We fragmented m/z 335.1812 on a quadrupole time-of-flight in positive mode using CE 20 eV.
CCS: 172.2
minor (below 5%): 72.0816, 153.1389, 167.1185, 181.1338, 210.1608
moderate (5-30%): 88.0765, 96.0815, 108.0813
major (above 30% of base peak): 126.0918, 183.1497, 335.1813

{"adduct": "[M+H]+", "neutral_mass": "334.1729", "precursor_ion": "C13H22F3N6O+", "fragments": "183.1497 C10H19N2O+, 126.0918 C7H12NO+, 108.0813 C7H10N+, 96.0815 C6H10N+, 72.0816 C4H10N+", "formula": "C13H21F3N6O", "rdbe": "5", "groups": "tertiary amine; piperidine; morpholine; trifluoromethyl", "smiles": "CCN1CCC2OCCN(Cc3nnnn3CC(F)(F)F)C2C1"}
